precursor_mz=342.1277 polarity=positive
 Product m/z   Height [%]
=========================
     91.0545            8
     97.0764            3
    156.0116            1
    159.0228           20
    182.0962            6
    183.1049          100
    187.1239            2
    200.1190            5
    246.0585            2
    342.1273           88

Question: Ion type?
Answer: [M+H]+
Question: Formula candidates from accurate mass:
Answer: C18H19N3O2S (+1.8 ppm), C12H21ClF5NO2 (+6.8 ppm), C15H21Cl2N5 (+8.9 ppm), C7H16F5N7O3 (-9.0 ppm); 64 CHNOPSFCl formulas within 10 ppm
Question: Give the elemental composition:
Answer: C18H19N3O2S
Question: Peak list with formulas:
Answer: 183.1049 C13H13N+; 182.0962 C13H12N+; 97.0764 C5H9N2+; 91.0545 C7H7+
Question: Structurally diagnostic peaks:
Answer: 91.0545 = benzyl/tropylium
Question: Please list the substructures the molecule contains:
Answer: aniline nitrogen, sulfonamide, benzene ring, pyrazole
Question: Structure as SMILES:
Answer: Cc1n[nH]c(C)c1S(=O)(=O)Nc1ccccc1Cc1ccccc1
Question: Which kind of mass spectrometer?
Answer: Bruker timsTOF Pro 2
Question: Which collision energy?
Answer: 20 eV
Question: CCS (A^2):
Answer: 171.2
